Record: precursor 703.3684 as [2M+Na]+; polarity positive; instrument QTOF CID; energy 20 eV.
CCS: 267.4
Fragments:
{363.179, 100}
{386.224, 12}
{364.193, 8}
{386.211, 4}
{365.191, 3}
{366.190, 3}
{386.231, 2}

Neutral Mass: 340.1899
Formula: C19H24N4O2
